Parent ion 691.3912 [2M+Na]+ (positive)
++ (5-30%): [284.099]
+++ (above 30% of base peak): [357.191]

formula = C17H26N4O3
instrument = Bruker timsTOF Pro 2
collision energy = 20 eV
ccs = 269.5
